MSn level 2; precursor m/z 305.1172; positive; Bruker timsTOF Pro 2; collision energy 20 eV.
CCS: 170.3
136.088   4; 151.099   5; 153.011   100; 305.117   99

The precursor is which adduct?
[M+H]+
Exact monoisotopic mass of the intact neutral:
304.1091
Which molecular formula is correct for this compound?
C15H17ClN4O
Which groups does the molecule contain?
amide, benzene ring, piperidine, aryl chloride
Compound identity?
1-(3-chloro-4-methylbenzoyl)-2-(1H-1,2,4-triazol-3-yl)piperidine
Inferred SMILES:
Cc1ccc(C(=O)N2CCCCC2c2nc[nH]n2)cc1Cl
